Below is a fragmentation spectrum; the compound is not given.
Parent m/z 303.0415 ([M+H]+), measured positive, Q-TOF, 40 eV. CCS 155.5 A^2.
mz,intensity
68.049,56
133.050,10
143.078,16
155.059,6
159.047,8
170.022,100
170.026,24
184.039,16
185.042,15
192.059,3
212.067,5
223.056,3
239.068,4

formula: C12H9F3N2O2S
smiles: C#CCN(C)S(=O)(=O)c1ccc(C(F)(F)F)cc1C#N
